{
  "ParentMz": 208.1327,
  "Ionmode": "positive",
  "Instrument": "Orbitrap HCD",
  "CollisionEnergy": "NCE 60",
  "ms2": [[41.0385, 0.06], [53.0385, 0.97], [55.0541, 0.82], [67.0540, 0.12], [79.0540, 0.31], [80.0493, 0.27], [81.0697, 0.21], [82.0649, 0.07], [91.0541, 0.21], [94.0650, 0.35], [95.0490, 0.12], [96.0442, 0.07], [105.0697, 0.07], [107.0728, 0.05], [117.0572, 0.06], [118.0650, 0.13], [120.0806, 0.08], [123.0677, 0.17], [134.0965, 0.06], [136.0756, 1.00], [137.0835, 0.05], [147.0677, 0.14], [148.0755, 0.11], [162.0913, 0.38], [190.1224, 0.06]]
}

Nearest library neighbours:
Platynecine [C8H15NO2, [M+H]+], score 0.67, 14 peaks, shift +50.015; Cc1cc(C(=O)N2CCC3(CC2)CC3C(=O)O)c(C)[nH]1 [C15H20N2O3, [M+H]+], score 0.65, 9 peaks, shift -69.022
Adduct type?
[M+H]+
Candidate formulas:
C7H18ClN5 (+1.7 ppm), C12H17NO2 (-2.4 ppm)
What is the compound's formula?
C12H17NO2
Top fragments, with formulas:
162.0913 C10H12NO+, 136.0756 C8H10NO+, 123.0677 C7H9NO+, 94.0650 C6H8N+, 81.0697 C6H9+, 80.0493 C5H6N+, 55.0541 C4H7+, 53.0385 C4H5+
What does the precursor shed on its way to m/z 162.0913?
C2H6O
Which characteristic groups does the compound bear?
pyridine
Molecular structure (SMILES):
Cc1cc(C2CCCCC2)n(O)c(=O)c1
Title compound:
Ciclopirox
